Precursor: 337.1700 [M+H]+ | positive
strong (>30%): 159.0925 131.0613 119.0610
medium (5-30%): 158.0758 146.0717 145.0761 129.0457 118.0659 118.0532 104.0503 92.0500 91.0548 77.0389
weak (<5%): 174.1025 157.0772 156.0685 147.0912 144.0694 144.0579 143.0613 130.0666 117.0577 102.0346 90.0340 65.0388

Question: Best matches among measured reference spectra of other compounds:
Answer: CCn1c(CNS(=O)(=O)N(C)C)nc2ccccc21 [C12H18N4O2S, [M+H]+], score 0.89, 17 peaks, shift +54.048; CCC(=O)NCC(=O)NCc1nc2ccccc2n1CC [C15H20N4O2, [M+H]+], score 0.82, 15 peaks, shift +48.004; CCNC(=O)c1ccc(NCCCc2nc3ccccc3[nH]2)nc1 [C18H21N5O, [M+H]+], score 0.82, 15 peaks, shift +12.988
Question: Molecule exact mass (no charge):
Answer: 336.1620
Question: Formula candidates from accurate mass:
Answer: C10H23F3N4O5 (+2.0 ppm), C16H24N4O2S (+2.2 ppm), C13H22F2N4O4 (+5.4 ppm), C9H21FN10OS (+6.7 ppm), C19H26FO2P (-8.1 ppm); 43 CHNOPSFCl formulas within 10 ppm
Question: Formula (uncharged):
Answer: C16H24N4O2S
Question: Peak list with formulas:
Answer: 159.0925 C10H11N2+; 131.0613 C8H7N2+; 119.0610 C7H7N2+
Question: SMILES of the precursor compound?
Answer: S(=O)(=O)(NCc1nc2ccccc2n1CC)N(C)C(C)C1CC1
Question: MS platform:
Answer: Bruker timsTOF Pro 2
Question: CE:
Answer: 60 eV
Question: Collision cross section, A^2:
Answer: 180.7
